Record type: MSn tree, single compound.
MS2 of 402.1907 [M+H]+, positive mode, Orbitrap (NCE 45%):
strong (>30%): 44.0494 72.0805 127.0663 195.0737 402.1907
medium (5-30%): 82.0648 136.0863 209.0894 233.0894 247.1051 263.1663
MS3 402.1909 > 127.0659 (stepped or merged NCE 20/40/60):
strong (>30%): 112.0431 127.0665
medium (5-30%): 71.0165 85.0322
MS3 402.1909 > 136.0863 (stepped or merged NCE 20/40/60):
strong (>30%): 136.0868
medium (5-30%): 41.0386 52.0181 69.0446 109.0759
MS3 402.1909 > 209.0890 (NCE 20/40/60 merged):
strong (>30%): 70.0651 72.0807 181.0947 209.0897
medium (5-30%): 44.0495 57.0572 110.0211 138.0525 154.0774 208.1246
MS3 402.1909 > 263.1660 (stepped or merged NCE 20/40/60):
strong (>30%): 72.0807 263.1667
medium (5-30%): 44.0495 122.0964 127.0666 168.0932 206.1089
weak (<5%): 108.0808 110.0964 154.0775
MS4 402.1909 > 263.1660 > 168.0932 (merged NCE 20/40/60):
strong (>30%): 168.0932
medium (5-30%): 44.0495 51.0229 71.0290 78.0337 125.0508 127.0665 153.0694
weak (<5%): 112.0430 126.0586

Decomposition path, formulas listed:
C18H24F4N5O+ -(C12H16F3N3O)-> C6H8FN2+
C18H24F4N5O+ -(C11H14F4N2O)-> C7H10N3+
C18H24F4N5O+ -(C7H13F2N3O)-> C11H11F2N2+
C18H24F4N5O+ -(C4H4F3NO)-> C14H20FN4+ -(C6H9N)-> C8H11FN3+
formula: C18H23F4N5O
smiles: CCc1ncnc(N2CC3CN(C4CCN(CC(F)(F)F)C4=O)CC3C2)c1F
